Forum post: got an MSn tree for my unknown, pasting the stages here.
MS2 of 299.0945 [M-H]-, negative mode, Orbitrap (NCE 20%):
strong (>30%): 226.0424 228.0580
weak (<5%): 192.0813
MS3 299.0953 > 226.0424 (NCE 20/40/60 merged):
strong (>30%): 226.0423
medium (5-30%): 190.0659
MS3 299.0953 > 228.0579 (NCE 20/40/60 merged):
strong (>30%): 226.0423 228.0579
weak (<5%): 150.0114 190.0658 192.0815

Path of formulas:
C17H16ClN2O- -(C3H7NO)-> C14H9ClN-
C17H16ClN2O- -(C3H5NO)-> C14H11ClN-
FORMULA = C17H17ClN2O
SMILES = CCN=C1Nc2ccc(Cl)cc2C(C)(c2ccccc2)O1
